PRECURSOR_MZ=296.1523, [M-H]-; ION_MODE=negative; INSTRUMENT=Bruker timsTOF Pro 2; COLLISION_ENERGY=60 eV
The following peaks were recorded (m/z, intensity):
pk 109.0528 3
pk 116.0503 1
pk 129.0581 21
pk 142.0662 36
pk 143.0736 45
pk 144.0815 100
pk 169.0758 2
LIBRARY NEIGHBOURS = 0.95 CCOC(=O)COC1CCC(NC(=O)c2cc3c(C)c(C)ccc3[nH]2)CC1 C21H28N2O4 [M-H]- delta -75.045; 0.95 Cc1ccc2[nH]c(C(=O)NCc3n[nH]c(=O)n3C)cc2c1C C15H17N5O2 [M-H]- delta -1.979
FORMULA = C16H19N5O
PRECURSOR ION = C16H18N5O-
NAME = N-[(4,5-dimethyl-4H-1,2,4-triazol-3-yl)methyl]-4,5-dimethyl-1H-indole-2-carboxamide
SMILES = N(Cc1nnc(C)n1C)C(=O)c1cc2c(C)c(C)ccc2[nH]1
